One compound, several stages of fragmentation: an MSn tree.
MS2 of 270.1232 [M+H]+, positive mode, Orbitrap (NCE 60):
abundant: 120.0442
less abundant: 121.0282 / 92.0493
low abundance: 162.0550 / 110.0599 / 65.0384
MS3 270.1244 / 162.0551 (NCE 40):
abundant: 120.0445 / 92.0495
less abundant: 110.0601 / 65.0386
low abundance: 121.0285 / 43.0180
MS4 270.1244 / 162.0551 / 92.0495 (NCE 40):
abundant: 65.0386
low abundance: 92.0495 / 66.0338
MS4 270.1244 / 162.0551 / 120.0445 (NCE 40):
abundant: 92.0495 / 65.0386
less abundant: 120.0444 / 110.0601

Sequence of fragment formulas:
C15H16N3O2+, minus C6H8N2 gives C9H8NO2+, minus C3H2O2 gives C6H6N+
C15H16N3O2+, minus C6H8N2 gives C9H8NO2+, minus C2H2O gives C7H6NO+
Formula	C15H15N3O2
Class	Benzene and substituted derivatives / Anilides
Name	Tacedinaline
Smiles	CC(=O)Nc1ccc(C(=O)Nc2ccccc2N)cc1
